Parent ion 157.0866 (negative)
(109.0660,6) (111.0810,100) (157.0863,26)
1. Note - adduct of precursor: [M-H]-
2. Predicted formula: C8H14O3
3. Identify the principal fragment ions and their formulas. 111.0810 C7H11O-; 109.0660 C7H9O-
4. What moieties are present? carboxylic acid; alcohol
5. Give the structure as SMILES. O=C(O)CC1CCCCC1O
6. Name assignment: 2-[(1S,2R)-2-hydroxycyclohexyl]acetic acid
7. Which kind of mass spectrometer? Orbitrap ID-X
8. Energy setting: 30% (normalized)
